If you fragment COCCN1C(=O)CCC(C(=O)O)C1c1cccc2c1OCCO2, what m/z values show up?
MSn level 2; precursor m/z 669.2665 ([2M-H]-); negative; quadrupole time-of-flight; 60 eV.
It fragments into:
- large (>30%): 290.1403 [C16H20NO4-]
- medium (5-30%): 142.0876 [C7H12NO2-] 189.0927 [C12H13O2-] 215.0713 [C13H11O3-] 264.1243 [C14H18NO4-] 334.1295 [C17H20NO6-]
- small (<5%): 161.0617 [C10H9O2-] 163.0767 [C10H11O2-] 189.0561 [C11H9O3-]
